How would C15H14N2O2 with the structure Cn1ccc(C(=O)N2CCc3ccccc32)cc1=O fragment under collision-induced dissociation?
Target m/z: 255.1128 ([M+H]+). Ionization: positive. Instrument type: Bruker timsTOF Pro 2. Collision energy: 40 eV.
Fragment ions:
TALL (> 30 %): 109.053
MEDIUM (5–30 %): 80.050 108.045 118.066 119.073 136.040
SHORT (≤ 5 %): 255.113
CCS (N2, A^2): 159.7
